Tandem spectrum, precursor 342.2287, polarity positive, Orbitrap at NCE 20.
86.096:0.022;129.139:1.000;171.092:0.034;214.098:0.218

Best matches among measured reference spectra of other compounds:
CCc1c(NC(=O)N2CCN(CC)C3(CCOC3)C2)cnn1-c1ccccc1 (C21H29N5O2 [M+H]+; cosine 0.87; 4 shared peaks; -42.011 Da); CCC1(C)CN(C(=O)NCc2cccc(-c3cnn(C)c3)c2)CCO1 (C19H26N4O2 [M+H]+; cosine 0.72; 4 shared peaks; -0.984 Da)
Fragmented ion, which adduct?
[M+H]+
What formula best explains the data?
C19H27N5O
Peak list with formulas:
214.098 C12H12N3O+; 171.092 C11H11N2+; 129.139 C7H17N2+
Total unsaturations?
9
Deduced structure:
CC1(C)CN(C(=O)NCc2ccccc2Cn2cccn2)CCCN1
